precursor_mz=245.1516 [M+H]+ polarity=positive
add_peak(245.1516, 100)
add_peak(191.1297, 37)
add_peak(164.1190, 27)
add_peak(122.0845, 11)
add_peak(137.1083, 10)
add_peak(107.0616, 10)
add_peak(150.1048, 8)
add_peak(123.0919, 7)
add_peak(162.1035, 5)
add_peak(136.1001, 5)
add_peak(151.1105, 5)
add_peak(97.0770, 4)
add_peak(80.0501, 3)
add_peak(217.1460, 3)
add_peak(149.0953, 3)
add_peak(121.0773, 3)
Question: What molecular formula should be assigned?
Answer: C12H16N6
Question: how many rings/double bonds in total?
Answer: 8
Question: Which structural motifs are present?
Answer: pyrimidine
Question: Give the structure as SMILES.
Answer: CCc1cc(N2CCn3cnnc3C2)nc(C)n1
Question: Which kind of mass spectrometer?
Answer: Bruker timsTOF Pro 2
Question: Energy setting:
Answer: stepped 20/40/60 eV
Question: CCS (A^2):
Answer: 162.9
